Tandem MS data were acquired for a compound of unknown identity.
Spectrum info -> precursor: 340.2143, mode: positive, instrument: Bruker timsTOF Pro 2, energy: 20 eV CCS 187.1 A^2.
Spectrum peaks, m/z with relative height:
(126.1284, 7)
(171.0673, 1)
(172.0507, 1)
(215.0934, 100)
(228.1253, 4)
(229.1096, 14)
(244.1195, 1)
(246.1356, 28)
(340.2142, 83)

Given [M+H]+, one obtains M = 340.2143 - 1.0073 = 339.2070 Da.
Accurate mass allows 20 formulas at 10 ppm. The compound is C19H25N5O (+3.3 ppm, 10 rings plus double bonds).
Annotated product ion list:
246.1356 C12H16N5O+, loss of C7H10
229.1096 C12H13N4O+, loss of C7H13N
228.1253 C12H14N5+, loss of C7H12O
215.0934 C11H11N4O+, loss of C8H15N
126.1284 C8H16N+, loss of C11H10N4O
Fragment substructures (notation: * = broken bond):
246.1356 *N1CCN(C(=O)c2ncn(*)n2)C2(CCCCC2)C1
215.0934 *CCN(*)C(=O)c1ncn(-c2ccccc2)n1
126.1284 *N(C)CC1(*)CCCCC1
On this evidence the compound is 4-methyl-1-(1-phenyl-1H-1,2,4-triazole-3-carbonyl)-1,4-diazaspiro[5.5]undecane (C19H25N5O), SMILES c1(C(=O)N2CCN(C)CC23CCCCC3)ncn(-c2ccccc2)n1.
